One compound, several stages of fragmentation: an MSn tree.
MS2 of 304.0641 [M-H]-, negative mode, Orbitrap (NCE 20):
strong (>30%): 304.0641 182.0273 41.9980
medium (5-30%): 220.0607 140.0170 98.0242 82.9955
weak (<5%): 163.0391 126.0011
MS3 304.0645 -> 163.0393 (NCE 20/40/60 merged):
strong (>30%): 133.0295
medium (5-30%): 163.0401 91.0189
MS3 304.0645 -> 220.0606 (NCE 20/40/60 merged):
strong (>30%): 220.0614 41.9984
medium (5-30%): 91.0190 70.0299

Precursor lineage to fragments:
C15H14NO4S- -(C6H7NOS)-> C9H7O3-
C15H14NO4S- -(C4H4S)-> C11H10NO4-
1. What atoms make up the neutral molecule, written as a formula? C15H15NO4S
2. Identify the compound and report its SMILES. c12cc(C(C)(O)CNC(=O)c3cccs3)ccc1OCO2
